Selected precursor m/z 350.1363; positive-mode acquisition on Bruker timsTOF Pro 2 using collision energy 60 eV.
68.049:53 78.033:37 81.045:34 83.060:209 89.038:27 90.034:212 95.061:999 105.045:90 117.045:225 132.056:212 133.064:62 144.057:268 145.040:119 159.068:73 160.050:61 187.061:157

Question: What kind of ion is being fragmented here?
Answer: [M+H]+
Question: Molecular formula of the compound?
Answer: C17H15N7O2
Question: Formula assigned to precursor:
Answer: C17H16N7O2+
Question: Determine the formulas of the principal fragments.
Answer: 144.057 C8H6N3+, 132.056 C7H6N3+, 95.061 C5H7N2+, 90.034 C6H4N+, 83.060 C4H7N2+
Question: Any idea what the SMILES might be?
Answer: Cc1cnn(Cc2cc(C(=O)Nc3cccc(-c4nnc[nH]4)c3)no2)c1
